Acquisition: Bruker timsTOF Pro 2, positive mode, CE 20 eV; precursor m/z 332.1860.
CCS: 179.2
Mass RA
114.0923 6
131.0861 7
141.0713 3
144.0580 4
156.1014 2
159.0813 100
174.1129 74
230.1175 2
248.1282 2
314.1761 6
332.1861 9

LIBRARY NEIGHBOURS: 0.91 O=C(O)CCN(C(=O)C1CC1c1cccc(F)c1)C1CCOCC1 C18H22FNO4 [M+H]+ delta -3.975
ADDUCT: [M+H]+
FORMULA: C19H25NO4
NEUTRAL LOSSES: H2O (water) to 314.1761
GROUPS: carboxylic acid; amide; benzene ring
SMILES: Cc1ccccc1C1CC1C(=O)N(CCC(=O)O)C1CCOCC1
